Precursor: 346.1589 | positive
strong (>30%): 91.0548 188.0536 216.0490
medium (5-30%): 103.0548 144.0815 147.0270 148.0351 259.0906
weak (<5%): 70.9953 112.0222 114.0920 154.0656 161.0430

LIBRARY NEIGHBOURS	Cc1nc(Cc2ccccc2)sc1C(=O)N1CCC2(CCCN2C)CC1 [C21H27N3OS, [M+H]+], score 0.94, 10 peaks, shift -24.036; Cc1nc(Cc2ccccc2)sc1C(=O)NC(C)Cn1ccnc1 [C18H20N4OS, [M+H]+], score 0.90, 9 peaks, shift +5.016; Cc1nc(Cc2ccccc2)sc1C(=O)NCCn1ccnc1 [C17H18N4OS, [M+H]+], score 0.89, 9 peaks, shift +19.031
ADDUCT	[M+H]+
NEUTRAL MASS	345.1511
FORMULA	C18H23N3O2S
SMILES	Cc1nc(Cc2ccccc2)sc1C(=O)NCCN1CCOCC1
INSTRUMENT	Bruker timsTOF Pro 2
COLLISION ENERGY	60 eV
CCS	189.9
